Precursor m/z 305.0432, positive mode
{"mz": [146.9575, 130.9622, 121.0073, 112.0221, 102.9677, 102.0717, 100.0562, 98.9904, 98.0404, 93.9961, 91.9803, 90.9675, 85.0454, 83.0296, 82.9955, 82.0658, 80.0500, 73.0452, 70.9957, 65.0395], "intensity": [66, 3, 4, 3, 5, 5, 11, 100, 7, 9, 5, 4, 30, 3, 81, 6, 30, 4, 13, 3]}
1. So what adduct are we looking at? [M+H]+
2. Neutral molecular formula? C11H13FN2O3S2
3. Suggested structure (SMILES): O=C(CNS(=O)(=O)c1cccs1)N1CCC=C(F)C1
4. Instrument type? Bruker timsTOF Pro 2
5. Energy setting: 60 eV
6. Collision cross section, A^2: 163.9
